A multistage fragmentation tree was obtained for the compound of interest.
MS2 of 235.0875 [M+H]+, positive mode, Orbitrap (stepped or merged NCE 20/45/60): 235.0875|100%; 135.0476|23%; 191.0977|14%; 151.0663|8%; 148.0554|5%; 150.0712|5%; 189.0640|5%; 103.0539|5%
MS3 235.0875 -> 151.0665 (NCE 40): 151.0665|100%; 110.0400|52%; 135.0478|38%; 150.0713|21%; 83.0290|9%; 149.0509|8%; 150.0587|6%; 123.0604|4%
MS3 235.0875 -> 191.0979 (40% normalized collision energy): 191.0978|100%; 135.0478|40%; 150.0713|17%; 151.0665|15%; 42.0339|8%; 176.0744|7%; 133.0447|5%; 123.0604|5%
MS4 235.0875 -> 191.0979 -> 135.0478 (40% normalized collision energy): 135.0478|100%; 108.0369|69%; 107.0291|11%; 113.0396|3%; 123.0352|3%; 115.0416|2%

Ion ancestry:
C12H12FN2O2+ -(CO2)-> C11H12FN2+
{"formula": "C12H11FN2O2", "smiles": "Cc1nn(-c2ccc(F)cc2)c(C)c1C(=O)O"}
